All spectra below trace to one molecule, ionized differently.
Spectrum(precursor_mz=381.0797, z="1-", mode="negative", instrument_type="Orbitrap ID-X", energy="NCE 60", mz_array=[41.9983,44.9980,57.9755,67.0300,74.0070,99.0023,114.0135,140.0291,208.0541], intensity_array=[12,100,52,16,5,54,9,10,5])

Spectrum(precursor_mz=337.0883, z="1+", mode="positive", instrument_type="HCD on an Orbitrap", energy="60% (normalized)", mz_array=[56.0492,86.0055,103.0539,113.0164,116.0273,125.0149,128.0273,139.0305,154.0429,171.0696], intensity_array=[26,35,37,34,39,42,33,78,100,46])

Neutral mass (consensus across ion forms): 336.0815 from 381.0797 as [M+HCOO]-; 336.0810 from 337.0883 as [M+H]+
Assigned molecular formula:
C15H17ClN4OS
Top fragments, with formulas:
from the [M+HCOO]- precursor, 140.0291 C5H6N3S-, 114.0135 C3H4N3S-, 99.0023 C3H3N2S-, 67.0300 C3H3N2-, 41.9983 CNO-
Structure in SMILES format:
Cc1nnc(N2CC(NC(=O)CCc3cccc(Cl)c3)C2)s1
